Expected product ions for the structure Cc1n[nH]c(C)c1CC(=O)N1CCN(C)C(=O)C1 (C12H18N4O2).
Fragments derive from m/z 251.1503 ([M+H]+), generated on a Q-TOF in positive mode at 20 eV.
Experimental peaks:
strong (>30%): 251.1505 [C12H19N4O2+] 109.0766 [C6H9N2+]
medium (5-30%): 137.0716 [C7H9N2O+] 115.0874 [C5H11N2O+] 194.1296 [C10H16N3O+]
weak (<5%): 87.0925 [C4H11N2+]
CCS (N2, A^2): 161.0
